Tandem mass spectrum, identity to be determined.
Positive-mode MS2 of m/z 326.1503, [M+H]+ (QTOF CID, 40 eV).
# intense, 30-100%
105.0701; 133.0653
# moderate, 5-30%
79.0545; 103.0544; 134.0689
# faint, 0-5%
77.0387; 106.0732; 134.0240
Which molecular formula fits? C18H19N3O3. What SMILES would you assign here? Cc1cc(C)cc(C(=O)N2CC3CC2C3c2ocnc2C(N)=O)c1.
